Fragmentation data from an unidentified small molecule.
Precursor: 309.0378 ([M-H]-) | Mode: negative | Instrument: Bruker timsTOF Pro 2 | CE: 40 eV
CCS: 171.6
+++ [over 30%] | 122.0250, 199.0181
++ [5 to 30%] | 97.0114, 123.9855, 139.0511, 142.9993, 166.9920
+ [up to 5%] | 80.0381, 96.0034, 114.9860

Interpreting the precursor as [M-H]- gives M = 309.0378 + 1.0073, i.e. 310.0451 Da.
82 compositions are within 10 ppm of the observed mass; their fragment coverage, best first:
C13H14N2O3S2 +1.6 ppm, 100%
C10H10ClF3N4O2 +2.1 ppm, 100%
C10H15FN2O4S2 -2.1 ppm, 100%
C8H9F3N6O2S -2.9 ppm, 100%
C8H15ClN6OS2 +4.3 ppm, 100%
Parsimony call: C13H14N2O3S2 (+1.6 ppm, RDBE 8) beats C10H10ClF3N4O2, which covers the fragments equally but needs more heteroatom kinds.
Main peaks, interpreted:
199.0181 C7H7N2O3S-, loss of C6H6S
166.9920 C6H3N2O2S-, loss of C7H10OS
142.9993 C6H7S2-, loss of C7H6N2O3
139.0511 C6H7N2O2-, loss of C7H6OS2
123.9855 C5H2NOS-, loss of C8H11NO2S
122.0250 C6H4NO2-, loss of C7H9NOS2
97.0114 C5H5S-, loss of C8H8N2O3S
96.0034 C5H4S-, loss of C8H9N2O3S
80.0381 C4H4N2-, loss of C9H9O3S2
With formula C13H14N2O3S2, the structure that explains the spectrum is COC(=O)c1c(SCCc2cccs2)nc(=O)[nH]c1C.
